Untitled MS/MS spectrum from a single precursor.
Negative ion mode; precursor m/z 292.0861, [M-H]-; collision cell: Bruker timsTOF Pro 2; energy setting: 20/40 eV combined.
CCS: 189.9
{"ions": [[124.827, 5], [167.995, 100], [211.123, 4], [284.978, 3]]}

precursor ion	C14H15ClN3O2-
formula	C14H16ClN3O2
rdbe	8
groups	amide, methoxy, benzene ring, pyrazole, aryl chloride
smiles	COc1cc(NC(=O)CCc2cnn(C)c2)ccc1Cl
